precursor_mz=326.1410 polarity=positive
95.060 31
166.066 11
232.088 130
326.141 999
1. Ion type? [M+H]+
2. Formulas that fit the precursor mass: C9H17F6N5O (0.0 ppm), C17H16FN5O (-0.5 ppm), C19H20ClN3 (-2.6 ppm), C20H15N5 (+3.0 ppm), C14H22F3NO2S (+4.3 ppm); 19 CHNOPSFCl formulas within 5 ppm
3. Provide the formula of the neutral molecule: C17H16FN5O
4. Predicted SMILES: Cc1cc(C(=O)Nc2ccc(-n3nc(C)cc3C)c(F)c2)ncn1
5. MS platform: Orbitrap ID-X
6. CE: NCE 20%
